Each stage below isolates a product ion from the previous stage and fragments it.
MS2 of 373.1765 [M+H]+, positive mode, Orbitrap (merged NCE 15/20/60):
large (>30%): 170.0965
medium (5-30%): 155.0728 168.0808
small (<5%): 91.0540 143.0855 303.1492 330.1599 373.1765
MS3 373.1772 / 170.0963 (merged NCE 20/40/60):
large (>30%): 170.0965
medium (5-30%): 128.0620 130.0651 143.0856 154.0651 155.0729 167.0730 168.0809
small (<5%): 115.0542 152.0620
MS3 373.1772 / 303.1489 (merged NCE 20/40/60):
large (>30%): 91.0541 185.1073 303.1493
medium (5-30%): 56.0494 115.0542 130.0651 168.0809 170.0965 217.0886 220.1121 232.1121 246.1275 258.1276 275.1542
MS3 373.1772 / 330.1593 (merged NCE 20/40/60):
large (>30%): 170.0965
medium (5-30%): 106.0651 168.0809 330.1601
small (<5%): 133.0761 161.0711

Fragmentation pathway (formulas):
C21H21N6O+, minus C9H9N5O gives C12H12N+
C21H21N6O+, minus CH2N4 gives C20H19N2O+
Question: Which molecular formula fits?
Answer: C21H20N6O
Question: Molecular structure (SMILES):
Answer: O=C(NC1CCCc2c1[nH]c1ccccc21)C(c1ccccc1)n1cnnn1
